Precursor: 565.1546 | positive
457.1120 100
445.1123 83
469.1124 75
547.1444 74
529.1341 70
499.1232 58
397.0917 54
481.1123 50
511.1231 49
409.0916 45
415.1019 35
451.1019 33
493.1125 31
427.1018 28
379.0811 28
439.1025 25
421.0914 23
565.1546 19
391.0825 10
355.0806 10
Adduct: [M+H]+
Formula: C26H28O14
Np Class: Shikimates and Phenylpropanoids > Flavonoids
Name: Vicenin 3
Smiles: c1(C2OC(CO)C(O)C(O)C2O)c(O)c(C2OCC(O)C(O)C2O)c2oc(-c3ccc(O)cc3)cc(=O)c2c1O
Instrument: Orbitrap ID-X
Collision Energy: NCE 20%
